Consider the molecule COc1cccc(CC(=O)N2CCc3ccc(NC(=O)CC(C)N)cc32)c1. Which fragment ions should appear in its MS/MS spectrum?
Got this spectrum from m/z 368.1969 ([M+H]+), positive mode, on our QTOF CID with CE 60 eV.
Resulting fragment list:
77.039 <4>[C6H5+] 91.054 <15>[C7H7+]
106.065 <3>[C7H8N+] 107.060 <4>
118.065 <18>[C8H8N+] 121.065 <42>[C8H9O+]
133.076 <13>[C8H9N2+] 134.084 <7>[C8H10N2+]
135.092 <100>[C8H11N2+] 136.076 <17>[C8H10NO+]
159.092 <3>[C10H11N2+] 177.103 <8>[C10H13N2O+]
Ion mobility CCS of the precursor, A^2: 190.9
